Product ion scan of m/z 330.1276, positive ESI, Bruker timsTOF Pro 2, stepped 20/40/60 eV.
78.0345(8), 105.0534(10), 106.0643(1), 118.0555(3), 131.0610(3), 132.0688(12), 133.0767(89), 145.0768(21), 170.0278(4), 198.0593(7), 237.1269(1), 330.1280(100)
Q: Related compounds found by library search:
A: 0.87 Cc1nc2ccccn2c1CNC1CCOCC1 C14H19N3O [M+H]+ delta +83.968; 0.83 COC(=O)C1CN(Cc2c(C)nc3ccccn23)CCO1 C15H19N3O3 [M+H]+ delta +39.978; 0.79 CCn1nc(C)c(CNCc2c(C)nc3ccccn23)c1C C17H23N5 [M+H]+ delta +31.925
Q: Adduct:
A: [M+H]+
Q: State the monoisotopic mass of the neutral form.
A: 329.1198
Q: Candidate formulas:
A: C9H21ClFN7OS (+0.7 ppm), C17H19N3O2S (+1.6 ppm), C9H23N5O4S2 (+3.6 ppm), C12H25FNO4PS (-6.9 ppm), C14H23N3O2S2 (-8.6 ppm); 52 CHNOPSFCl formulas within 10 ppm
Q: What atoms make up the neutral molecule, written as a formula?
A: C17H19N3O2S
Q: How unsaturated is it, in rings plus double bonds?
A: 10
Q: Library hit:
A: 4-(ethanesulfonyl)-N-(2-{imidazo[1,2-a]pyridin-2-yl}ethyl)aniline
Q: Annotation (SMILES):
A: CCS(=O)(=O)c1ccc(NCCc2cn3ccccc3n2)cc1
